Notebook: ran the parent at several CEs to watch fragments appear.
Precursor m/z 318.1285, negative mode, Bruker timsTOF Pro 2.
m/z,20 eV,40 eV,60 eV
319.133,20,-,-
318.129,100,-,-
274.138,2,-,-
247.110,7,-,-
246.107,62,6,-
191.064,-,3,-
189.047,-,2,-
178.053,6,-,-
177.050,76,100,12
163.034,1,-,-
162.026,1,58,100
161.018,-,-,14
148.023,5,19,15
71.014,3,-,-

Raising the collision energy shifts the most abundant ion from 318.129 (C16H20N3O2S-) to 162.026 (C8H6N2S-).
Adduct	[M-H]-
Fragments	246.107 C13H16N3S-; 177.050 C9H9N2S-; 162.026 C8H6N2S-; 161.018 C8H5N2S-; 148.023 C8H6NS-
Formula	C16H21N3O2S
Smiles	Cc1cccc2nc(N3CCN(CCC(=O)O)CC3C)sc12
